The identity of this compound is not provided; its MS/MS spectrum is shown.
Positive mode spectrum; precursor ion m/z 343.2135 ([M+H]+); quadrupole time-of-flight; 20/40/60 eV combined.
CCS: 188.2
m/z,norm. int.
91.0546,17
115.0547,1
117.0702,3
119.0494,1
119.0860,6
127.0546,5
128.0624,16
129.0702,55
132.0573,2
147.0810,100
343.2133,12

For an [M+H]+ ion, the uncharged species has mass 343.2135 - 1.0073 = 342.2062 Da.
Considering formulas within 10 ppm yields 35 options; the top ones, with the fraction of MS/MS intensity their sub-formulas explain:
C19H26N4O2 +1.9 ppm, 100%
C9H24F2N10O2 +3.1 ppm, 79%
C12H23FN10O +6.4 ppm, 97%
C19H26N4O2 is favoured by the fragmentation data (+1.9 ppm; RDBE 9).
Fragment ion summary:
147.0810 C10H11O+, loss of C9H16N4O
129.0702 C10H9+, loss of C9H18N4O2
128.0624 C10H8+, loss of C9H19N4O2
127.0546 C10H7+, loss of C9H20N4O2
119.0860 C9H11+, loss of C10H16N4O2
117.0702 C9H9+, loss of C10H18N4O2
91.0546 C7H7+, loss of C12H20N4O2; benzyl/tropylium
Which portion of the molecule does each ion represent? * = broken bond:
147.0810 *C(=O)c1ccccc1CCC
119.0860 *c1ccccc1CCC
117.0702 *c1ccccc1CCC
91.0546 *Cc1ccccc1*
Answer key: 4-ethyl-3-[1-(2-propylbenzoyl)piperidin-4-yl]-4,5-dihydro-1H-1,2,4-triazol-5-one (C19H26N4O2); SMILES N1(C(=O)c2ccccc2CCC)CCC(c2n[nH]c(=O)n2CC)CC1
